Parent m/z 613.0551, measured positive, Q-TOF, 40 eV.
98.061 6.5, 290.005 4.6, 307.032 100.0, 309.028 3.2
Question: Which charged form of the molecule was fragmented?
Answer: [2M+H]+
Question: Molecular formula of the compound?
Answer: C11H12ClFN2O3S
Question: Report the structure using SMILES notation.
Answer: O=C1CCC(NS(=O)(=O)c2cc(Cl)ccc2F)CN1
